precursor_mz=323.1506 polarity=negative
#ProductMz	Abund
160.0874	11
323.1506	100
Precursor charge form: [M-H]-. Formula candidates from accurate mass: C18H28OS2 (-0.9 ppm), C18H20N4O2 (-2.3 ppm), C15H26F2O3S (+2.5 ppm), C10H22ClFN8O (-3.2 ppm), C11H25N4O5P (+5.0 ppm); 18 CHNOPSFCl formulas within 5 ppm. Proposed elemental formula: C18H20N4O2. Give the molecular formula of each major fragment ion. 160.0874 C9H10N3-. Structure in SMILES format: CCOc1cccc(NC(=O)c2cc3cnn(CC)c3nc2C)c1. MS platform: Orbitrap ID-X. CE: NCE 20.
